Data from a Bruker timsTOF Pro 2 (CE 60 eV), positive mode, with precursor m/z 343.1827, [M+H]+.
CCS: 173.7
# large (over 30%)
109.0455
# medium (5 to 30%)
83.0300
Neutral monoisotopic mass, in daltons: 342.1744
Suggest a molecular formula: C20H23FN2O2
Major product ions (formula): 109.0455 C7H6F+
Structure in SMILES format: C1CCc2occc2CN1C(=O)C1CCCN1Cc1ccc(F)cc1
